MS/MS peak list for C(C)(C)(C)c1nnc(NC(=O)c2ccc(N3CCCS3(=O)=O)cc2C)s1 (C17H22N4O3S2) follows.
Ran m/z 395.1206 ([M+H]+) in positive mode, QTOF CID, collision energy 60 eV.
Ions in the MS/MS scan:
Ion m/z,Relative
91.055,14
117.059,13
118.066,13
130.066,3
131.074,5
146.061,100
174.092,2
210.059,2
238.054,39
